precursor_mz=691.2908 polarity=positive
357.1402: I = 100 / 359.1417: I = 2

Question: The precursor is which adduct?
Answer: [2M+Na]+
Question: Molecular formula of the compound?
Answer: C15H21F3N2O3
Question: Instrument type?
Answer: Bruker timsTOF Pro 2
Question: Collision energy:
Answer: stepped 20/40/60 eV
Question: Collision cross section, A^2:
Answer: 246.2
